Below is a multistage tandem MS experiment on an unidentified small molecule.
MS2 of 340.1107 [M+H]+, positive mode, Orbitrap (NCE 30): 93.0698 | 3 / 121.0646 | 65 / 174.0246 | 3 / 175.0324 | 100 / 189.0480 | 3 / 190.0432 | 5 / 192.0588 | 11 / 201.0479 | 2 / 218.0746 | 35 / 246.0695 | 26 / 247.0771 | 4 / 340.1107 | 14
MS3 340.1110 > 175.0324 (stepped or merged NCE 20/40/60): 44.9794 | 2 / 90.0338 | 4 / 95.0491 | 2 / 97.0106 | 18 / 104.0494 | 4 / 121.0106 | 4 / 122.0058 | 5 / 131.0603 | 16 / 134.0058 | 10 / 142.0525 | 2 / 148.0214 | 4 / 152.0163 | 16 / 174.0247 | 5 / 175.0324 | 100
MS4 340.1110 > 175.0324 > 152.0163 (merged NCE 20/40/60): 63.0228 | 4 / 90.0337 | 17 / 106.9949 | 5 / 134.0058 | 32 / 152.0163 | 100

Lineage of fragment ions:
C18H18N3O2S+ -(C9H11NO2)-> C9H7N2S+
Based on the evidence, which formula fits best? C18H17N3O2S
Structure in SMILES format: c1(-c2ccsc2)nccnc1CNC(=O)C(C)Oc1ccccc1
